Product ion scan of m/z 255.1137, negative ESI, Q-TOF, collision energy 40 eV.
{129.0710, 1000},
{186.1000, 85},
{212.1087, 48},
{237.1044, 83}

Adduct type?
[M-H]-
Formula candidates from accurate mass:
C15H16N2O2 (-0.8 ppm), C10H16F4N2O (+4.3 ppm), C14H21ClO2 (-7.9 ppm), C8H21N2O5P (+8.5 ppm), C13H15F3N2 (+8.8 ppm); 20 CHNOPSFCl formulas within 10 ppm
Deduce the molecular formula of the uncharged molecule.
C15H16N2O2
Formula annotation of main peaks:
237.1044 C15H13N2O-; 212.1087 C14H14NO-; 129.0710 C10H9-
Groups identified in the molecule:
amide; benzene ring
2D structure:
NC(=O)C1(NC(=O)c2ccc3c(c2)CCC=C3)CC1
